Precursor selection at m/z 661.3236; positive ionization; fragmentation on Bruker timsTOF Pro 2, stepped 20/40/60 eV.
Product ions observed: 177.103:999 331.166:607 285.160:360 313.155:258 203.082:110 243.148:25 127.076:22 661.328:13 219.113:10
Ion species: [2M+H]+. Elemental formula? C18H22N2O4. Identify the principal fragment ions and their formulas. 331.166 C18H23N2O4+; 313.155 C18H21N2O3+; 285.160 C17H21N2O2+; 203.082 C11H11N2O2+; 177.103 C10H13N2O+. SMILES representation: O=C(CC1(C(=O)O)CCCC1)Nc1cccc(N2CCCC2=O)c1.
